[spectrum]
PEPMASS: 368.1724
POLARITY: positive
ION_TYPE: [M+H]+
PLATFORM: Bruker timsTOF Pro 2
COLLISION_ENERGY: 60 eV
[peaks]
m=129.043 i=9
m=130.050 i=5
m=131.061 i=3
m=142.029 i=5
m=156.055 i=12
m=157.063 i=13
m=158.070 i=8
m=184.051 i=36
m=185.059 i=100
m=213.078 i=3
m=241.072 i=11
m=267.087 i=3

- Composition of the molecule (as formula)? C19H21N5O3
- Connectivity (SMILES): n1cc2c(C(=O)N3CC(NC(C)=O)C3)cc(-c3ccco3)nc2n1C(C)C
